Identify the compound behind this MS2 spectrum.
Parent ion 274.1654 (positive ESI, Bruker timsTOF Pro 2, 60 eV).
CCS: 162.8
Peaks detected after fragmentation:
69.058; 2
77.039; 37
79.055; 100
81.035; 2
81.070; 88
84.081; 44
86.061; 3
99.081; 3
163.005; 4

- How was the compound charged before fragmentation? [M+H]+
- Suggest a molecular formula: C13H23NO5
- What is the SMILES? CC(OCC1CCCCO1)C(=O)NC(C)(C)C(=O)O
- Substance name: 2-methyl-2-{2-[(oxan-2-yl)methoxy]propanamido}propanoic acid
